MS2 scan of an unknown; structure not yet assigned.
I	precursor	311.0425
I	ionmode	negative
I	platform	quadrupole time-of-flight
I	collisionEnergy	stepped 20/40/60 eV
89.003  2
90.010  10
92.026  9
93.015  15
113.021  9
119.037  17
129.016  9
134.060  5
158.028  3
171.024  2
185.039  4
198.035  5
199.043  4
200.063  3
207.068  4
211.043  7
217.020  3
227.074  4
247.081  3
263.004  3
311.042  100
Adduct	[M-H]-
Formula	C12H10F2N4O2S
Name	N-(4-cyano-1-ethyl-1H-pyrazol-5-yl)-2,6-difluorobenzene-1-sulfonamide
Smiles	CCn1ncc(C#N)c1NS(=O)(=O)c1c(F)cccc1F
